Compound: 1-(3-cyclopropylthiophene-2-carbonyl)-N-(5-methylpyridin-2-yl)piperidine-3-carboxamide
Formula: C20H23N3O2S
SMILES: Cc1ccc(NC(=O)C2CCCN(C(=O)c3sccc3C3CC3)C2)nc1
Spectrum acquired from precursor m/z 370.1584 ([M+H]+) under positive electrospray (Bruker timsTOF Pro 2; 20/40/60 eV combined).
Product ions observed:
strong (>30%): 123.027 [C7H7S+] 151.022 [C8H7OS+] 370.160 [C20H24N3O2S+]
medium (5-30%): 79.055 [C6H7+] 246.124 [C13H16N3O2+] 262.090 [C14H16NO2S+]
weak (<5%): 77.039 [C6H5+] 109.077 [C6H9N2+] 135.056 [C7H7N2O+] 202.134 [C12H16N3+]
CCS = 187.7
